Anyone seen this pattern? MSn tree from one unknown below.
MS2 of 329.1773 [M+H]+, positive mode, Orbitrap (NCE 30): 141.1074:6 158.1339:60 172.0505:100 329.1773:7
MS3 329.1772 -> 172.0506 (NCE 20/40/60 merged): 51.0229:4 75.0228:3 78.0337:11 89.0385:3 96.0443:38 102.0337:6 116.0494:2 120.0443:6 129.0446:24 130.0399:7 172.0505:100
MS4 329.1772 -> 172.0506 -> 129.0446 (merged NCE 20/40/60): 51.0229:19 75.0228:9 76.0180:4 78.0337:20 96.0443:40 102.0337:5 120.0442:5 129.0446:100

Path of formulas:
C18H22FN4O+ -(C9H16FN)-> C9H6N3O+ -(CHNO)-> C8H5N2+
So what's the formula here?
C18H21FN4O
Can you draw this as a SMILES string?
O=C(Nc1cc2ccccc2nn1)N1C2CCC1CC(CCF)C2
